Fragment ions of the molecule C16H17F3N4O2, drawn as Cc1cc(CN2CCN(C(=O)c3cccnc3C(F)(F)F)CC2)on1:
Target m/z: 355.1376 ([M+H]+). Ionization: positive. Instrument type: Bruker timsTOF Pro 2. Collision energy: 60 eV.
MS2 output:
mass | INTENSITY | assignment
76.019 | 2 | 
96.025 | 19 | 
146.022 | 100 | C6H3F3N+
174.017 | 44 | C7H3F3NO+
243.075 | 3 | C11H10F3N2O+
